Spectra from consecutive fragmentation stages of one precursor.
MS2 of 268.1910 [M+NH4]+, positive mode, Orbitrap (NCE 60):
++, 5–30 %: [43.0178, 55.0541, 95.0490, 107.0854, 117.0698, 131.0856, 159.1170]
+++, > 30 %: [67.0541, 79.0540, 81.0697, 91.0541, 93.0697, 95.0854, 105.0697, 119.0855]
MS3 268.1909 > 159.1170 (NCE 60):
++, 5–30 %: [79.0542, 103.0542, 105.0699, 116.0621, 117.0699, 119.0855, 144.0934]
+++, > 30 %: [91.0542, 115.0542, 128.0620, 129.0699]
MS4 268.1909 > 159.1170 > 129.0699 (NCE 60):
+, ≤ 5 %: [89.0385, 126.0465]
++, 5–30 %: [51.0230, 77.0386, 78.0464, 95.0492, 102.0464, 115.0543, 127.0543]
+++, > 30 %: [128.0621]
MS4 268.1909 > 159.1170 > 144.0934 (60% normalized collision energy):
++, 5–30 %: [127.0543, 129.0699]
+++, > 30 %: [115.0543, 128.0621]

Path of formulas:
C15H26NO3+ -(C3H11NO3)-> C12H15+ -(C2H6)-> C10H9+
C15H26NO3+ -(C3H11NO3)-> C12H15+ -(CH3)-> C11H12+
formula	C15H22O3
smiles	C1(C(C)=CCCC(C)(O)C=C)CC=C(C)C(=O)O1
